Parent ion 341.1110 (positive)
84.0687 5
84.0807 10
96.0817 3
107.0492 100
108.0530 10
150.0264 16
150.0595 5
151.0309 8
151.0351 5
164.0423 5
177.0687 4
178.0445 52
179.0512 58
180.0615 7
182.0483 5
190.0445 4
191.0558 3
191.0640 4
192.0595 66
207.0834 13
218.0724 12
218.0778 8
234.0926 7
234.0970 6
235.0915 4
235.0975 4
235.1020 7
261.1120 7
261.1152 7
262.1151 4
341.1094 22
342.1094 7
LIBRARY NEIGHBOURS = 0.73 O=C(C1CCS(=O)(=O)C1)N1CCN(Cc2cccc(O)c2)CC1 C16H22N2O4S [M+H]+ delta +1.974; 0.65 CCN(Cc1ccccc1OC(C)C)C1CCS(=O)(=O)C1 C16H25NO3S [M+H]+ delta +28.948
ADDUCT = [M+H]+
NEUTRAL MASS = 340.1028
CANDIDATE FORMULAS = C14H20N4O2S2 (+2.8 ppm), C12H22FN2O4PS (+4.5 ppm), C10H20N4O7S (-4.5 ppm), C10H17F5N2O5 (-6.0 ppm), C8H16F4N4O6 (+9.2 ppm); 90 CHNOPSFCl formulas within 10 ppm
FORMULA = C14H20N4O2S2
SMILES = Cc1csc2ncnc(N3CCN(CCS(C)(=O)=O)CC3)c12
INSTRUMENT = Bruker timsTOF Pro 2
COLLISION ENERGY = 40 eV
CCS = 172.6
